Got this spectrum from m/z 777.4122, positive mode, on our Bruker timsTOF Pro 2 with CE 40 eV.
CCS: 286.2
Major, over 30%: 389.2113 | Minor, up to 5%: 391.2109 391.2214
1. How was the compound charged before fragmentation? [2M+H]+
2. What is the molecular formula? C21H29ClN4O
